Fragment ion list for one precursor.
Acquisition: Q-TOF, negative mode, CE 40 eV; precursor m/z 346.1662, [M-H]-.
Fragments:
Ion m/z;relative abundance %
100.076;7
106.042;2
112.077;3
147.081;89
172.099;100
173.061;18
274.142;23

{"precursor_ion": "C19H24NO5-", "formula": "C19H25NO5", "smiles": "O=C(O)CCN(C(=O)CC1CCOc2ccccc21)C1CCOCC1"}
